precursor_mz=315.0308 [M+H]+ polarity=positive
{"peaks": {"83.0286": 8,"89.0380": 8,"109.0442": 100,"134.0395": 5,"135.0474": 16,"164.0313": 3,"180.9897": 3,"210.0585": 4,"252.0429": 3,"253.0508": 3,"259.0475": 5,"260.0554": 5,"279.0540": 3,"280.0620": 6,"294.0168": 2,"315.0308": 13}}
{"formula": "C14H7ClF4N2", "rdbe": "10", "smiles": "Fc1ccc(-c2cn3cc(C(F)(F)F)cc(Cl)c3n2)cc1", "instrument": "Orbitrap ID-X", "collision_energy": "NCE 75%"}
